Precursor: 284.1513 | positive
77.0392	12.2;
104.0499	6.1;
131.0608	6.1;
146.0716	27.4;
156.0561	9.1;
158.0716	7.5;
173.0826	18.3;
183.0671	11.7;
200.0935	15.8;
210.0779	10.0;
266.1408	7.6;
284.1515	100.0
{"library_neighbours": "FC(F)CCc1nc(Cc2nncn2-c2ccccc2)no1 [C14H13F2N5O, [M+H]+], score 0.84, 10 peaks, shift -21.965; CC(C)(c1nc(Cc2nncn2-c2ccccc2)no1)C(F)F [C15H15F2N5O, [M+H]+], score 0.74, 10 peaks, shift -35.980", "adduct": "[M+H]+", "formula": "C15H17N5O", "rdbe": "10", "smiles": "CC(CC)c1nc(Cc2nncn2-c2ccccc2)no1", "instrument": "Bruker timsTOF Pro 2", "collision_energy": "20/40/60 eV combined", "ccs": "171.0"}
